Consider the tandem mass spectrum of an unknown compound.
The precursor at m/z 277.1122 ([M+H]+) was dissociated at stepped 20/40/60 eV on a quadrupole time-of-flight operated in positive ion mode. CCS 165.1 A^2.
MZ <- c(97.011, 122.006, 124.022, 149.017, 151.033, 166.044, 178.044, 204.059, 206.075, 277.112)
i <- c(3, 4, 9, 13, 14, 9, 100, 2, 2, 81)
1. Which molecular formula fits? C13H16N4OS
2. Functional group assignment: amide; aniline nitrogen; thiophene; pyrimidine
3. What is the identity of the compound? N-ethyl-1-{7-methylthieno[3,2-d]pyrimidin-4-yl}azetidine-3-carboxamide
4. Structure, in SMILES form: CCNC(=O)C1CN(c2ncnc3c(C)csc23)C1
